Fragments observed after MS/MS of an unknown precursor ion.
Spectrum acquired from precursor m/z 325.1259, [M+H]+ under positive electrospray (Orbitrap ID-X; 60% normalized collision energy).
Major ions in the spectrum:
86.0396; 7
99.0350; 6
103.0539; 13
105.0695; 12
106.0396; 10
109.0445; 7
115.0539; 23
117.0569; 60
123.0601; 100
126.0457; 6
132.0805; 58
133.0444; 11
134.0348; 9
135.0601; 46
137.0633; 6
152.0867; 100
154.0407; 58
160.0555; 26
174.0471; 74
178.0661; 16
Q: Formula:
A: C15H15F3N4O
Q: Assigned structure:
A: O=C(Nc1ccn(CC(F)F)n1)N1CCc2cc(F)ccc2C1
